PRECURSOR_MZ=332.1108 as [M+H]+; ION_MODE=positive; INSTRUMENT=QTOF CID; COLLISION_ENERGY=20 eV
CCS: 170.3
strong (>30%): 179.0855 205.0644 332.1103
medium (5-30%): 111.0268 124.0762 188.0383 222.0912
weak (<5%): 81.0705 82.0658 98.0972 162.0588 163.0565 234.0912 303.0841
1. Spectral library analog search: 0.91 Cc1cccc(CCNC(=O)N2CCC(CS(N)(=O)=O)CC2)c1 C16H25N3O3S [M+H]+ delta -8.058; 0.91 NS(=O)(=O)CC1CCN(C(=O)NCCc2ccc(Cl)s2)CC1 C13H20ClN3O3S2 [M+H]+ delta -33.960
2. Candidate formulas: C8H16F3N7O2S (-0.9 ppm), C18H18FNO2S (-2.1 ppm), C13H21N3O3S2 (+3.3 ppm), C16H17F4NS (+5.3 ppm), C17H17NO6 (-6.2 ppm); 63 CHNOPSFCl formulas within 10 ppm
3. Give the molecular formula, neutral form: C13H21N3O3S2
4. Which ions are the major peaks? 222.0912 C7H16N3O3S+, 205.0644 C7H13N2O3S+, 188.0383 C7H10NO3S+, 179.0855 C6H15N2O2S+, 162.0588 C6H12NO2S+, 124.0762 C7H10NO+, 111.0268 C6H7S+, 82.0658 C5H8N+
5. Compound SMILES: NS(=O)(=O)CC1CCN(C(=O)NCCc2cccs2)CC1
6. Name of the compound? 4-(sulfamoylmethyl)-N-[2-(thiophen-2-yl)ethyl]piperidine-1-carboxamide
